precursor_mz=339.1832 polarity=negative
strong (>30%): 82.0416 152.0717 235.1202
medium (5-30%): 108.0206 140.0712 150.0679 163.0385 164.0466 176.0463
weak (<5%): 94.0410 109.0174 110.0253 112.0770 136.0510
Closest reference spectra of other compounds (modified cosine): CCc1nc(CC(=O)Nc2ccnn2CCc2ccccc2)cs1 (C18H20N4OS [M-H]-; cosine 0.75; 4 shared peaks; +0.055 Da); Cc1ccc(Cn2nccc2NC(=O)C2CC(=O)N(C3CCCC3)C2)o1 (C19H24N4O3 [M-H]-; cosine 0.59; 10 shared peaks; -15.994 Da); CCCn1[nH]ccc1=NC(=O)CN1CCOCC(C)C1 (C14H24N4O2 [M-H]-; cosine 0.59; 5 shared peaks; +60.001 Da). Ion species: [M-H]-. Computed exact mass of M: 340.1899. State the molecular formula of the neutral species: C19H24N4O2. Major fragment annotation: 235.1202 C11H15N4O2-, 164.0466 C7H6N3O2-, 152.0717 C8H10NO2-, 108.0206 C4H2N3O-, 82.0416 C3H4N3-. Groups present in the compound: amide; lactam; benzene ring; pyrazole. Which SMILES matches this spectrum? CC(C)N1CC(C(=O)Nc2ccnn2CCc2ccccc2)CC1=O. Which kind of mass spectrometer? Bruker timsTOF Pro 2. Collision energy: 40 eV. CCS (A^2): 187.5.
